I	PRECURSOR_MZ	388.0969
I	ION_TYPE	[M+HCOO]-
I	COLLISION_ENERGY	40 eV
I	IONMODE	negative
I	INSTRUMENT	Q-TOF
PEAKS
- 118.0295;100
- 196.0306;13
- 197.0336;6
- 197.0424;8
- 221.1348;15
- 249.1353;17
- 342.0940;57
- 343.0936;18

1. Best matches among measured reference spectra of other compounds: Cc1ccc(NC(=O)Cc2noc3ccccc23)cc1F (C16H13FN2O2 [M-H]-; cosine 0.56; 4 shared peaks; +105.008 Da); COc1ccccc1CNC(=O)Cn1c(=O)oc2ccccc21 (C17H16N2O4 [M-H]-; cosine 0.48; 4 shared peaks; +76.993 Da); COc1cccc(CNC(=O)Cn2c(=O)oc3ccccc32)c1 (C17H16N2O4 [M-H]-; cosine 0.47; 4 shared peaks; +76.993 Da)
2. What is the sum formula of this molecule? C17H17N3O3S
3. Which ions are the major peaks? 342.0940 C17H16N3O3S-, 118.0295 C7H4NO-
4. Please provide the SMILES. N#Cc1cccc(OCCN2CCc3cc(S(N)(=O)=O)ccc32)c1
